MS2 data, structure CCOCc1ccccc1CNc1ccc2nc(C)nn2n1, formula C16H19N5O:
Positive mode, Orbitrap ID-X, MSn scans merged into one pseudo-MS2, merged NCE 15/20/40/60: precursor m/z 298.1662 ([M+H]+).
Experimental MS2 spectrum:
strong: [105.070 298.166]
medium: [91.054 118.065 135.066 143.060 252.124]
weak: [57.045 67.029 79.054 94.040 95.048 103.054 117.057 149.070 150.077]
